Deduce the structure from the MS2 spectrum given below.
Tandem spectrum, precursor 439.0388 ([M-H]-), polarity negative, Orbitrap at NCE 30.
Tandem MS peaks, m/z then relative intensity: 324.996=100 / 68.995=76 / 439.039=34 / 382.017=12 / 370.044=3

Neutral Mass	440.0475
Precursor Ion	C16H10ClF6N4O2-
Fragments	382.017 C14H7ClF6N3O-; 370.044 C16H6F6N3O-; 68.995 CF3-
Formula	C16H11ClF6N4O2
Rdbe	10
Groups	aniline nitrogen; benzene ring; pyrimidine; trifluoromethyl; aryl chloride
Smiles	Cn1c2c(c(=O)n(C)c1=O)C(C(F)(F)F)(C(F)(F)F)N=C(c1ccc(Cl)cc1)N2
